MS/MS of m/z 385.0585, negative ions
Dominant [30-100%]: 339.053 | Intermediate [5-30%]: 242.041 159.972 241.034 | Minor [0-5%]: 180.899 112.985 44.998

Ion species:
[M+HCOO]-
Possible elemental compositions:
C12H8N10OS (-0.1 ppm), C14H11F3N4OS (-0.8 ppm), C11H12F4N4O2S (-4.2 ppm); 57 CHNOPSFCl formulas within 5 ppm
Assigned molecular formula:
C14H11F3N4OS
Fragmentation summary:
339.053 C14H10F3N4OS-
Annotated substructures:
amide; pyridine; thiophene; trifluoromethyl
In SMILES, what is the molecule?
O=C(Cc1ccsc1)NCc1nnc2cc(C(F)(F)F)ccn12
MS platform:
Orbitrap ID-X
CE:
NCE 20%
